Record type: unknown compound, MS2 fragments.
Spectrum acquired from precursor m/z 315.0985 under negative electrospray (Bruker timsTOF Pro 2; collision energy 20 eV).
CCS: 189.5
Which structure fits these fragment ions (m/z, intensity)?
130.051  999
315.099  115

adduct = [M-H]-
precursor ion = C16H15N2O5-
fragments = 130.051 C5H8NO3-
formula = C16H16N2O5
rdbe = 10
smiles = O=C(O)C1CN(C(=O)Cc2coc(-c3ccccc3)n2)CCO1
